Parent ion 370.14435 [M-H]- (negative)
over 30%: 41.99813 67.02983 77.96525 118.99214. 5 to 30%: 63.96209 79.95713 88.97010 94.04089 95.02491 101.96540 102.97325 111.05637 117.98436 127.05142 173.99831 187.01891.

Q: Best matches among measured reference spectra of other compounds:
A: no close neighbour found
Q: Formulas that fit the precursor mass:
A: C16H25N3O5S (+0.4 ppm), C15H23FN5O3P (-1.7 ppm), C17H18FN7O2 (+2.8 ppm); 41 CHNOPSFCl formulas within 5 ppm
Q: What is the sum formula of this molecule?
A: C16H25N3O5S
Q: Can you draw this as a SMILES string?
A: CC(C)C1CC(CC(=O)NS(=O)(=O)c2cnn3c2OCCC3)CCO1
Q: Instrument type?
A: Orbitrap ID-X
Q: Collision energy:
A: 60% (normalized)
